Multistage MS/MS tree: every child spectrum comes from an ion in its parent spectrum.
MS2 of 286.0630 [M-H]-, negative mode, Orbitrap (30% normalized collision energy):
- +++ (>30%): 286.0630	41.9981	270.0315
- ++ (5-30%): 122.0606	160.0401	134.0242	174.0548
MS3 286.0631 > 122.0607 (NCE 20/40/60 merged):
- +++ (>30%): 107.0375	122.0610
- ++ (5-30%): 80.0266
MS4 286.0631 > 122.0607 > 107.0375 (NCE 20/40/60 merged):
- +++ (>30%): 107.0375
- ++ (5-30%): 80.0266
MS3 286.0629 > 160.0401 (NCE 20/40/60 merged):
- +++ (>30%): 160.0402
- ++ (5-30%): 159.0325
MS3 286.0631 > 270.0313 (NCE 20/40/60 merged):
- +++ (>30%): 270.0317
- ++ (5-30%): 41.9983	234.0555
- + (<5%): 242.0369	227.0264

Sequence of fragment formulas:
C16H13ClNO2- -(C9H5ClO)-> C7H8NO- -(CH3)-> C6H5NO-
C16H13ClNO2- -(C7H7Cl)-> C9H6NO2-
C16H13ClNO2- -(CH4)-> C15H9ClNO2-
Question: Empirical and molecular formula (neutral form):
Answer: C16H14ClNO2
Question: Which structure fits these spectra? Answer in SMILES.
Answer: COc1cccc(NC(=O)C=Cc2ccc(Cl)cc2)c1
